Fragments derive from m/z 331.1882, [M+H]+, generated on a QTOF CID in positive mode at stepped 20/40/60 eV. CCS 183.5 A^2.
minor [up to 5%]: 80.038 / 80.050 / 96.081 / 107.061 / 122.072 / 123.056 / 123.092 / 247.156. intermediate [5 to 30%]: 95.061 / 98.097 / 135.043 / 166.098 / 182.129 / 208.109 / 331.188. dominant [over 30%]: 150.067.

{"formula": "C16H22N6O2", "smiles": "CCc1ncc(NC(=O)N2CCCCCC2c2noc(C)n2)cn1"}
